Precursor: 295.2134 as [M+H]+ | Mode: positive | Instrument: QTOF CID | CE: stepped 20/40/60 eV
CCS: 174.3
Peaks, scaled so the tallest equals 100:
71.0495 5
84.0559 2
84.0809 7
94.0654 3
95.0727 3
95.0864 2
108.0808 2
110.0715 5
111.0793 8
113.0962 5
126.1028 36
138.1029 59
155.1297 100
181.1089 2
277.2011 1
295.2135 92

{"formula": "C15H26N4O2", "smiles": "CCC1OCCCC1C(=O)NCc1nnc(C(C)C)n1C"}
